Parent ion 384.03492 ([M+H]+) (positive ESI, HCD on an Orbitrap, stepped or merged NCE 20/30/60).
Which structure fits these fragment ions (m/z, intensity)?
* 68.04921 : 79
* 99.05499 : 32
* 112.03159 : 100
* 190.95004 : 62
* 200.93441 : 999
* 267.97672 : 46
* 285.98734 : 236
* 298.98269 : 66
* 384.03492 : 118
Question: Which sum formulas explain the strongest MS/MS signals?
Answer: 285.98734 C11H10BrFNO2+, 200.93441 C7H3BrFO+, 68.04921 C4H6N+
Question: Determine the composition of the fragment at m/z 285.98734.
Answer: C11H10BrFNO2+
Question: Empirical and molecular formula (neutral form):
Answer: C15H15BrFN3O3
Question: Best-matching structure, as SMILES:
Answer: CCc1nnc(C2CC(O)CN2C(=O)c2cc(F)cc(Br)c2)o1
Question: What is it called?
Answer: (3R,5R)-1-(3-bromo-5-fluorobenzoyl)-5-(5-ethyl-1,3,4-oxadiazol-2-yl)pyrrolidin-3-ol
